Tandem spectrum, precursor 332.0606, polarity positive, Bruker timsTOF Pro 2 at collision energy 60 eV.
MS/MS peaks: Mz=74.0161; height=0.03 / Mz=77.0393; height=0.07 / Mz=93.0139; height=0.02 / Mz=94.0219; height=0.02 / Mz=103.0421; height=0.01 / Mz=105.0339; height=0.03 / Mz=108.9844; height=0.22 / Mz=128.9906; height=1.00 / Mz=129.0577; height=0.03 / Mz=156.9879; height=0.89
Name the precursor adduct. [M+H]+
Formula: C16H11ClFN3O2
Candidate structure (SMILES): c1ccccc1-c1nc(CNC(=O)c2cc(Cl)ccc2F)no1
